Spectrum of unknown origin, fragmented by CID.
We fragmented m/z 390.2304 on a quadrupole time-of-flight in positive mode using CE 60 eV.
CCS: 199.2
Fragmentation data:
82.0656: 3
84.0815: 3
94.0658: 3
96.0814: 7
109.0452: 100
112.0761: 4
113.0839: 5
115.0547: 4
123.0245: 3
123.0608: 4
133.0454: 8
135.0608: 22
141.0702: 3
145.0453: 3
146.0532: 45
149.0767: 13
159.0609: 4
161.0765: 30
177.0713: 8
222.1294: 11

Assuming [M+H]+, subtracting the adduct gives 390.2304 - 1.0073 = 389.2231 Da for the neutral.
Mass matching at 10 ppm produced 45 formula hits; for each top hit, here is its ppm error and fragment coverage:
C20H28FN5O2 +1.1 ppm, 100%
C17H29F2N5O3 -1.9 ppm, 79%
C18H33FN3O3P -3.2 ppm, 63%
C18H27F4N5 +7.4 ppm, 85%
C15H26F3N9 -8.2 ppm, 85%
Highest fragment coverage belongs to C20H28FN5O2, which deviates by +1.1 ppm and has RDBE 9.
Candidate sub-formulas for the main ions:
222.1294 C13H17FNO+, loss of C7H12N4O
177.0713 C11H10FO+, loss of C9H19N5O
161.0765 C11H10F+, loss of C9H19N5O2
149.0767 C10H10F+, loss of C10H19N5O2
146.0532 C10H7F+, loss of C10H22N5O2
135.0608 C9H8F+, loss of C11H21N5O2
133.0454 C9H6F+, loss of C11H23N5O2
109.0452 C7H6F+, loss of C13H23N5O2; fluorobenzyl
96.0814 C6H10N+, loss of C14H19FN4O2
Proposed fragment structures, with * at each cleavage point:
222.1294 *CN1CCC(CO)(Cc2ccc(F)cc2)C1
109.0452 *Cc1ccc(F)cc1
We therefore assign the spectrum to OCC1(Cc2ccc(F)cc2)CCN(Cc2nnnn2CC2CCOCC2)C1, a compound of formula C20H28FN5O2.
This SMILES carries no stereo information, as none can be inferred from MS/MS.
